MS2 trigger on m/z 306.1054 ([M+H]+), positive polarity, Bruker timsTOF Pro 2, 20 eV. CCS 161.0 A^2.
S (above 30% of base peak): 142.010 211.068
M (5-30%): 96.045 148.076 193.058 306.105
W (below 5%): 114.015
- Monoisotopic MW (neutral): 305.0976
- Formula, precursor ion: C15H14F2N3O2+
- Assigned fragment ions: 211.068 C10H9F2N2O+; 193.058 C10H7F2N2+; 148.076 C9H10NO+; 142.010 C6H2F2NO+; 96.045 C5H6NO+
- m/z 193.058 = C10H7F2N2+
- Determine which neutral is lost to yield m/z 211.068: C5H5NO
- Formula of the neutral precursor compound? C15H13F2N3O2
- Rings/DBs: 10
- Which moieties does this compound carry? amide; pyridine; pyrrolidine; aryl fluoride
- Proposed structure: O=C(c1ncc(F)cc1F)N1CCC(Oc2ccccn2)C1
- What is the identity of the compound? 3,5-difluoro-2-[3-(pyridin-2-yloxy)pyrrolidine-1-carbonyl]pyridine
